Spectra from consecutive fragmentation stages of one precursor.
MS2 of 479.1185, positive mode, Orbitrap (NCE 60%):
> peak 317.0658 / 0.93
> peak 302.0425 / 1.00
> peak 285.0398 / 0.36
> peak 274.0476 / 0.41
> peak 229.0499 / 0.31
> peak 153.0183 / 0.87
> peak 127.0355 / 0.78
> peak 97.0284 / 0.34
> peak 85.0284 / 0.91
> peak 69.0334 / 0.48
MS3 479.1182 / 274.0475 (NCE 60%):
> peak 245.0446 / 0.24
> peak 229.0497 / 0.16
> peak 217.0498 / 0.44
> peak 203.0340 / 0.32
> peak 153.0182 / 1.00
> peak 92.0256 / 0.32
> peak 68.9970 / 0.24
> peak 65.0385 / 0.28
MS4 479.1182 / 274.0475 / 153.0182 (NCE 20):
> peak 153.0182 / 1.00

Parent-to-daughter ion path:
C22H23O12+, minus C8H13O6 gives C14H10O6+
- State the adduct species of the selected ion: [M+H]+
- What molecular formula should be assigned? C22H22O12
- Annotated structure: COc1cc(-c2oc3cc(O)cc(O)c3c(=O)c2OC2OC(CO)C(O)C(O)C2O)ccc1O
- Name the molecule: isorhamnetin-3-O-glucoside
